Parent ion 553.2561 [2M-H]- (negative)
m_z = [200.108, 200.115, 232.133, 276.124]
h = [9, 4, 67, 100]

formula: C15H19NO4
precursor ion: C30H37N2O8-
smiles: COc1ccccc1C1(CNC(=O)C(C)C(=O)O)CC1
name: 2-({[1-(2-methoxyphenyl)cyclopropyl]methyl}carbamoyl)-2-methylacetic acid
instrument: Bruker timsTOF Pro 2
collision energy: 20 eV
ccs: 228.9
